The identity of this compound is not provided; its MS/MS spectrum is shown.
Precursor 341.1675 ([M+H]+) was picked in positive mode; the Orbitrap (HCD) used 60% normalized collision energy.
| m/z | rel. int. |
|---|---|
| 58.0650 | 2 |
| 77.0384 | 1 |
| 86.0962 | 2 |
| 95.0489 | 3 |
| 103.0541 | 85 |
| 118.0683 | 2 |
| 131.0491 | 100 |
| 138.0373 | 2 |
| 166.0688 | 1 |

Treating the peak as [M+H]+ leaves a neutral of 341.1675 - 1.0073 = 340.1602 Da.
Taking C20H24N2OS from the 23 candidates at 5 ppm (-2.1 ppm error, RDBE 10).
Fragment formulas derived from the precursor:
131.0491 C9H7O+, loss of C11H18N2S
103.0541 C8H7+, loss of C12H18N2OS
Annotation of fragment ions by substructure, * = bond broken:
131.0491 *C(=O)C=Cc1ccccc1
103.0541 *C=Cc1ccccc1
Which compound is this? Cinanserin, C20H24N2OS, SMILES CN(C)CCCSc1ccccc1NC(=O)C=Cc1ccccc1.
